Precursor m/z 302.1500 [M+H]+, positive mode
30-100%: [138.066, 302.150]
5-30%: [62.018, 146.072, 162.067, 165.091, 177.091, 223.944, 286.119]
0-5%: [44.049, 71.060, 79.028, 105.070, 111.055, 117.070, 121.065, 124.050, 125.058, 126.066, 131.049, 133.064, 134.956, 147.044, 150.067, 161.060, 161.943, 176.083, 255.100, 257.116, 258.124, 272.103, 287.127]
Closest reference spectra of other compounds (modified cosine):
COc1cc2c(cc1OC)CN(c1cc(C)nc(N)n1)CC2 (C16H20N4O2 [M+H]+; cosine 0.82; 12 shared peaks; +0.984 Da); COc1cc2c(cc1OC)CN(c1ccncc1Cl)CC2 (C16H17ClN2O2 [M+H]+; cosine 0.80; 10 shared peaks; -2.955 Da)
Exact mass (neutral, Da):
301.1426
Suggest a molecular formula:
C16H19N3O3
Fragment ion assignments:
286.119 C15H16N3O3+, 177.091 C11H13O2+, 138.066 C6H8N3O+
Report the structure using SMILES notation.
COc1cc(N2CCc3cc(OC)c(OC)cc3C2)ncn1
Which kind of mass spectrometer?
Orbitrap ID-X
Which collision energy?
NCE 20/45/60 merged
